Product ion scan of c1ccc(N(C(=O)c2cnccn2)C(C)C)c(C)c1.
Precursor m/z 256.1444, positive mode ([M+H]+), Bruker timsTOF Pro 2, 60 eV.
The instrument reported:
strong (>30%): 79.029 [C4H3N2+] 91.054 [C7H7+]
medium (5-30%): 65.039 106.066 [C7H8N+]
weak (<5%): 77.038 [C6H5+] 81.045 [C4H5N2+] 134.097 [C9H12N+]
CCS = 155.5
